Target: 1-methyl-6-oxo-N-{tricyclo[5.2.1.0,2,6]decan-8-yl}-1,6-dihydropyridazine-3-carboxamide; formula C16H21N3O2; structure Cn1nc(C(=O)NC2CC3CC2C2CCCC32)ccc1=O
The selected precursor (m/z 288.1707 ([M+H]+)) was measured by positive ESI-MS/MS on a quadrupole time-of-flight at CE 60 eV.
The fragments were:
67.0543=74
77.0387=999
79.0547=581
80.0131=127
81.0701=265
82.0285=23
82.0414=22
83.0602=42
84.0442=30
91.0548=857
93.0703=822
94.0293=31
105.0704=171
107.0858=336
111.0558=420
135.1170=62
150.1285=29
154.0617=212
CCS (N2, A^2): 180.1
